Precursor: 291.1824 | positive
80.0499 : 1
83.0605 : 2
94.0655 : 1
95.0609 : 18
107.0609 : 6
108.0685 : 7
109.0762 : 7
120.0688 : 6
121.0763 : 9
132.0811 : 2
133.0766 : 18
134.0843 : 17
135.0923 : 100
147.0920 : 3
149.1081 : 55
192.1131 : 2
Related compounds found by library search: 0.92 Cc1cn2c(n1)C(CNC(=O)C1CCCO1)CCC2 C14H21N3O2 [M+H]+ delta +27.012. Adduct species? [M+H]+. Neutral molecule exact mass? 290.1743. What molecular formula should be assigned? C15H22N4O2. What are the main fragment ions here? 149.1081 C9H13N2+; 135.0923 C8H11N2+; 95.0609 C5H7N2+. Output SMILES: Cc1cn2c(n1)C(CN1C(=O)CN(C(C)C)C1=O)CCC2. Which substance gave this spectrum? 3-({2-methyl-5H,6H,7H,8H-imidazo[1,2-a]pyridin-8-yl}methyl)-1-(propan-2-yl)imidazolidine-2,4-dione. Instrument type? Bruker timsTOF Pro 2. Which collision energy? 60 eV. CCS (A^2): 168.5.
